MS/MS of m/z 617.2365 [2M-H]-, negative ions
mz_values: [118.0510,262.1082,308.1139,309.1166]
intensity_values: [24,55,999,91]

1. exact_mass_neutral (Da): 309.1212
2. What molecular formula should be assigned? C15H19NO6
3. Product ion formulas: 308.1139 C15H18NO6-, 262.1082 C14H16NO4-
4. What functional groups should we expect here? carboxylic acid, amide, alcohol, methoxy, benzene ring
5. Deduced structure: O=C(NCC(C)(O)C(=O)O)C1COc2ccc(OC)cc2C1
6. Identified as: 2-hydroxy-3-[(6-methoxy-3,4-dihydro-2H-1-benzopyran-3-yl)formamido]-2-methylpropanoic acid
7. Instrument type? Bruker timsTOF Pro 2
8. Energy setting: 40 eV
9. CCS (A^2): 234.5
